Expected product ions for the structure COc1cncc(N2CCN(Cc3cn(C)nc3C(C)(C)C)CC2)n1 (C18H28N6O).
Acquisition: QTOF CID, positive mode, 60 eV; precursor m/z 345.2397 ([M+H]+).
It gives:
- [109.0767:100]
- [97.0768:60] C5H9N2+
- [151.1239:51] C9H15N2+
- [123.0925:16] C7H11N2+
- [95.0612:7] C5H7N2+
- [136.1009:7] C8H12N2+
- [135.0927:4] C8H11N2+
- [121.0768:4] C7H9N2+
- [82.0654:4] C5H8N+
- [68.0503:4] C4H6N+
- [95.0743:4]
- [94.0664:3]
- [77.0387:2]
- [79.0548:2]
